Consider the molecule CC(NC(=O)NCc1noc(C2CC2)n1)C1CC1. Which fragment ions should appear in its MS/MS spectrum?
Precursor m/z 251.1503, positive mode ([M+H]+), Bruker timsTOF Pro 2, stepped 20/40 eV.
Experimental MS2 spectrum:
**intense** 140.083 [C6H10N3O+]	140.119
**moderate** 123.090	136.039	164.056	166.102	177.069	183.079	209.107 [C9H13N4O2+]	251.153 [C12H19N4O2+]
